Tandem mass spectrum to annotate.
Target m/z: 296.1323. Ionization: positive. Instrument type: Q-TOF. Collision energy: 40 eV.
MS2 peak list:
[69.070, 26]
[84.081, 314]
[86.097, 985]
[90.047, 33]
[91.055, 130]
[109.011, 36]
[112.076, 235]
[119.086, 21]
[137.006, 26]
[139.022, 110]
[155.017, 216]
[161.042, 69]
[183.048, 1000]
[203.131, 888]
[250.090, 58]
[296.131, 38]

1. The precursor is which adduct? [M+H]+
2. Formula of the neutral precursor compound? C15H21NO3S
3. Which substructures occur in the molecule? amide; benzene ring; piperidine
4. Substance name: 2-[3-(ethanesulfonyl)phenyl]-1-(piperidin-1-yl)ethan-1-one
5. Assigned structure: CCS(=O)(=O)c1cccc(CC(=O)N2CCCCC2)c1
